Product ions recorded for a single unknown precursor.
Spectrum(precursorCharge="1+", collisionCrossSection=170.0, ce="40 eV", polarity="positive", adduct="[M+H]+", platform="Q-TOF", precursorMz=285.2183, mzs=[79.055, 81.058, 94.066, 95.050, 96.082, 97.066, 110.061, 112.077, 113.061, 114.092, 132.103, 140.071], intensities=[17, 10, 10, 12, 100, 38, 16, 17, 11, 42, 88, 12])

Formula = C15H28N2O3
Smiles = CC(C)CC1(CNC(=O)N2CC(CO)C(CO)C2)CC1
